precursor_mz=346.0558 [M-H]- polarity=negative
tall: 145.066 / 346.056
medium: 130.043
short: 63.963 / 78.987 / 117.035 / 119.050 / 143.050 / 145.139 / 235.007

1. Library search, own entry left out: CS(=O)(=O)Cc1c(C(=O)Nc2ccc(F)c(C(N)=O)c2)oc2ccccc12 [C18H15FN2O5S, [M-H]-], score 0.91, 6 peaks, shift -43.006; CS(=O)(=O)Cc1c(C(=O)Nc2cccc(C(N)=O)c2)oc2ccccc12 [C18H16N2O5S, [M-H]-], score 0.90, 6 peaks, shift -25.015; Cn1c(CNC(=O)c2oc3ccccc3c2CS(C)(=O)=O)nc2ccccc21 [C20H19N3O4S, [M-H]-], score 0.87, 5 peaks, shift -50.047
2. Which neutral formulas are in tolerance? C17H14FNO4S (+0.9 ppm), C12H24Cl2NO2PS (-3.4 ppm), C12H17N3O5S2 (+6.1 ppm); 98 CHNOPSFCl formulas within 10 ppm
3. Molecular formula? C17H14FNO4S
4. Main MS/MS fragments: 235.007 C11H7O4S-, 130.043 C9H6O-, 78.987 CH3O2S-
5. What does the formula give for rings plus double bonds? 11
6. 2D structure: CS(=O)(=O)Cc1c(C(=O)Nc2cccc(F)c2)oc2ccccc12
7. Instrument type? Bruker timsTOF Pro 2
8. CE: 20/40/60 eV combined
9. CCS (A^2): 177.3
